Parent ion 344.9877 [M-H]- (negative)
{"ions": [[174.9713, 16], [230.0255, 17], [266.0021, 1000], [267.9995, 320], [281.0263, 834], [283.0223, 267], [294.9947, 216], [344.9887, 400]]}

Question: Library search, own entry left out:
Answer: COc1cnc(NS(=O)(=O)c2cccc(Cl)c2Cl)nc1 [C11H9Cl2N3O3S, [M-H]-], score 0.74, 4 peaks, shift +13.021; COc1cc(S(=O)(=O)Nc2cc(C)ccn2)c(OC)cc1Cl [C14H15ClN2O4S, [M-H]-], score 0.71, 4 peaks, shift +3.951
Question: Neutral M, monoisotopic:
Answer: 345.9946
Question: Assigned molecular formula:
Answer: C13H12Cl2N2O3S
Question: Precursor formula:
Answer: C13H11Cl2N2O3S-
Question: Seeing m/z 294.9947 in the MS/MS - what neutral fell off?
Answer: CH3Cl
Question: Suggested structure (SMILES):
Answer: c1(S(=O)(=O)Nc2ncccc2C)ccc(Cl)c(Cl)c1OC
Question: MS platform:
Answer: Bruker timsTOF Pro 2
Question: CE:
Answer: 20 eV
Question: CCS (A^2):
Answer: 172.1
